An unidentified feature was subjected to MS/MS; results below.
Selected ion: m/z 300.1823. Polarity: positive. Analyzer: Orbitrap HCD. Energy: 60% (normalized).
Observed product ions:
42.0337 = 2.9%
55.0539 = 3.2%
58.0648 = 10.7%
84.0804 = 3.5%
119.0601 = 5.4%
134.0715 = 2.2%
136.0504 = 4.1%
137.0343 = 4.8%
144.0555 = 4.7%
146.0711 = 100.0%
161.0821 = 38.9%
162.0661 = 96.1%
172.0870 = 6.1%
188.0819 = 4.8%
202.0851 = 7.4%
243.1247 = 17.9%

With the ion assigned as [M+H]+, the free molecule has mass 300.1823 - 1.0073 = 299.1750.
Mass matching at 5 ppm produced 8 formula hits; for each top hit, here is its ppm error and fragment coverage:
C8H23ClFN9 +0.4 ppm, 47%
C16H21N5O +1.4 ppm, 98%
C8H25N7O3S +3.6 ppm, 18%
Of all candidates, C16H21N5O explains the product ions best (+1.4 ppm, RDBE 9).
Fragment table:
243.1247 C13H15N4O+, loss of C3H7N
162.0661 C8H8N3O+, loss of C8H14N2
161.0821 C8H9N4+, loss of C8H13NO
146.0711 C8H8N3+, loss of C8H14N2O
58.0648 C3H8N+, loss of C13H14N4O
Annotation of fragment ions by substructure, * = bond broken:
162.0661 *Cc1nc(-c2ccc(*)nc2)no1
In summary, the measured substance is C1CN(c2ccc(-c3noc(CC4CC4)n3)cn2)CCN1C, of composition C16H21N5O.
